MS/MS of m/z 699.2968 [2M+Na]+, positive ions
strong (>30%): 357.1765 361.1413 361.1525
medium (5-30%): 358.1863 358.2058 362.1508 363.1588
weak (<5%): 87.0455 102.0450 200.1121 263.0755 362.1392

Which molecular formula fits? C19H19FN4O. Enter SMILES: Cc1nc2cc(C(=O)N(C)C(c3ccc(F)cc3)C3CC3)cnc2[nH]1. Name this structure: N-[cyclopropyl(4-fluorophenyl)methyl]-N,2-dimethyl-3H-imidazo[4,5-b]pyridine-6-carboxamide. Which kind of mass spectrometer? Bruker timsTOF Pro 2. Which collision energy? 20/40/60 eV combined. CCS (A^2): 269.0.
